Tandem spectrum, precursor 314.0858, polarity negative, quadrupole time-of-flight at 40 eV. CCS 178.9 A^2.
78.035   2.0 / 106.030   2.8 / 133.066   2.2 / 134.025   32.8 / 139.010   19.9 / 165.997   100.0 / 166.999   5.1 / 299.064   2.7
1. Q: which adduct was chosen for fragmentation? [M-H]-
2. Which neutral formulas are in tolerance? C15H11F2N5O (-0.3 ppm), C17H17NO3S (+0.5 ppm), C14H18FNO4S (-3.1 ppm), C11H18N5O2PS (+3.8 ppm), C15H16F3NOS (+8.3 ppm); 49 CHNOPSFCl formulas within 10 ppm
3. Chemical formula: C17H17NO3S
4. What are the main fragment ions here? 165.997 C7H4NO2S-, 139.010 C6H5NOS-
5. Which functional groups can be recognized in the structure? amide; benzene ring
6. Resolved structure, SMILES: CS(=O)c1ccc(NC(=O)C2CCOc3ccccc32)cc1
